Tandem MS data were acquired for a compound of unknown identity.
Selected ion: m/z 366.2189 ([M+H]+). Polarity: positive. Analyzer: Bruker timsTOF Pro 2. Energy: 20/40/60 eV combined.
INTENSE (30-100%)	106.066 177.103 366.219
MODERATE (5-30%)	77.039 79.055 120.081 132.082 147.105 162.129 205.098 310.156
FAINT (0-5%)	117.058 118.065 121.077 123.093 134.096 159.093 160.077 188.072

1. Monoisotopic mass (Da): 365.2103
2. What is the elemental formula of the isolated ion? C22H28N3O2+
3. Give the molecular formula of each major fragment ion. 310.156 C18H20N3O2+, 177.103 C10H13N2O+, 106.066 C7H8N+
4. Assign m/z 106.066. C7H8N+
5. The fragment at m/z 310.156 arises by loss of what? C4H8
6. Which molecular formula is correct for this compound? C22H27N3O2
7. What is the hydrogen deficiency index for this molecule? 11
8. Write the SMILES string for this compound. CCC(C)c1ccccc1N1CC(C(=O)NCc2ccc(C)nc2)CC1=O
9. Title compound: 1-[2-(butan-2-yl)phenyl]-N-[(6-methylpyridin-3-yl)methyl]-5-oxopyrrolidine-3-carboxamide
